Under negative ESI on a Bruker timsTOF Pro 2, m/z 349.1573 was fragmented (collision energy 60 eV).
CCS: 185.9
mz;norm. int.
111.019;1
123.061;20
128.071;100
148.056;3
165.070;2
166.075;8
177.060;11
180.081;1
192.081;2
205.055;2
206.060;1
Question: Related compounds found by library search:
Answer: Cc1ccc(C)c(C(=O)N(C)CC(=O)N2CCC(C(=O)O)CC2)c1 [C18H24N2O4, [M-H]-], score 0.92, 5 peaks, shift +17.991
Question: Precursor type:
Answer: [M-H]-
Question: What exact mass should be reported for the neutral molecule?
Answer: 350.1642
Question: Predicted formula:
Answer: C18H23FN2O4
Question: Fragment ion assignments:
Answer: 177.060 C10H8FNO-, 128.071 C6H10NO2-, 123.061 C8H8F-
Question: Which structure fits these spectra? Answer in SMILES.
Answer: Cc1cc(C(=O)N(C)CC(=O)N2CCC(C(=O)O)CC2)cc(C)c1F
